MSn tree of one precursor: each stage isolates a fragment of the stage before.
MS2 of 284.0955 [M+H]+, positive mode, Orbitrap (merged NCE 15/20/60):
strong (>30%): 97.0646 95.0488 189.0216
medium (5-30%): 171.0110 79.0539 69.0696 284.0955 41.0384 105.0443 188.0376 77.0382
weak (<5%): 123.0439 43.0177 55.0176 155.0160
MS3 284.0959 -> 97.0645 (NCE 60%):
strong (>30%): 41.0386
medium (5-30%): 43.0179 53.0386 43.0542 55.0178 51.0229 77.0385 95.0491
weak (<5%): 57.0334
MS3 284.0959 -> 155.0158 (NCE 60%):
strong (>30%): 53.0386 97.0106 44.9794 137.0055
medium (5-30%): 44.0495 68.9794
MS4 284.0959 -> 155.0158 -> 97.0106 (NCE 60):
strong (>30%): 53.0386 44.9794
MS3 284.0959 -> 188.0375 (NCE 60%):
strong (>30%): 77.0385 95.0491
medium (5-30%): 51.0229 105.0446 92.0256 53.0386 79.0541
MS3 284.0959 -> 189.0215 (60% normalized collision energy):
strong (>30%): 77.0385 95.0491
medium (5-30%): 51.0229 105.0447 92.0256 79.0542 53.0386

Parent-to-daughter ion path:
C13H18NO4S+ -(C7H9NO3S)-> C6H9O+
C13H18NO4S+ -(C6H11NO2)-> C7H7O2S+ -(C2H2O2)-> C5H5S+
C13H18NO4S+ -(C6H8O)-> C7H10NO3S+
formula	C13H17NO4S
smiles	COc1ccccc1S(=O)(=O)NC(=O)C1CC1(C)C
